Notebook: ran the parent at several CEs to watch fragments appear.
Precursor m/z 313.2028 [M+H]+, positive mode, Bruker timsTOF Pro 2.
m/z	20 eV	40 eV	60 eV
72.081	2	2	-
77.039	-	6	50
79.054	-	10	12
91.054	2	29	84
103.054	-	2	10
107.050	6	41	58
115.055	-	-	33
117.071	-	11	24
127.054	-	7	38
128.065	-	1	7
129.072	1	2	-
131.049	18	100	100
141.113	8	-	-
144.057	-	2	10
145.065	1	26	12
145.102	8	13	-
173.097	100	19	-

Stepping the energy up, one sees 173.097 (C12H13O+) lose its lead to 131.049 (C9H7O+).
Fragments: 173.097 C12H13O+; 145.102 C11H13+; 145.065 C10H9O+; 131.049 C9H7O+; 127.054 C10H7+; 117.071 C9H9+; 115.055 C9H7+; 107.050 C7H7O+
Formula: C18H24N4O
Smiles: CC(CCn1cncn1)NC1CC2(CCC2)Oc2ccccc21
